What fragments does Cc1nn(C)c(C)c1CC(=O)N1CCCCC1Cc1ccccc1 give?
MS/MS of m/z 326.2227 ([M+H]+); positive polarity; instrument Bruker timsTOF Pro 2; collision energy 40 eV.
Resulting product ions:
over 30%: m/z 123.092 [C7H11N2+]
5 to 30%: m/z 326.222 [C20H28N3O+]; 151.087 [C8H11N2O+]; 176.144 [C12H18N+]; 91.054 [C7H7+]; 84.081 [C5H10N+]
up to 5%: m/z 82.065 [C5H8N+]; 117.070 [C9H9+]; 83.073 [C5H9N+]
